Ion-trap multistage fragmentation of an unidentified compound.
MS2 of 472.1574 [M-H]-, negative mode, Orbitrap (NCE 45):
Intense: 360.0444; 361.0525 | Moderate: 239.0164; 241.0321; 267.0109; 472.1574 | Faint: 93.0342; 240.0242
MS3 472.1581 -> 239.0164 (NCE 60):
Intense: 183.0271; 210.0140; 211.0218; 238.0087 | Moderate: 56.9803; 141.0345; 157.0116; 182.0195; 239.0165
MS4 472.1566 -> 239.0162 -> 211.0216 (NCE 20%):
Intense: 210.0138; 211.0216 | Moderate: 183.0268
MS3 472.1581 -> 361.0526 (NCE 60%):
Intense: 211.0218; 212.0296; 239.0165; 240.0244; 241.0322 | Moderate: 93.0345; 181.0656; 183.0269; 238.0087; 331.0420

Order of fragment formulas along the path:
C28H26NO4S- -(C14H19NO2)-> C14H7O2S- -(CO)-> C13H7OS-
C28H26NO4S- -(C7H13N)-> C21H13O4S-
{"formula": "C28H27NO4S", "class": "Organic oxygen compounds > Organooxygen compounds > Carbonyl compounds", "smiles": "O=C(c1ccc(OCCN2CCCCC2)cc1)c1c(-c2ccc(O)cc2)sc2cc(O)ccc12", "name": "raloxifene"}
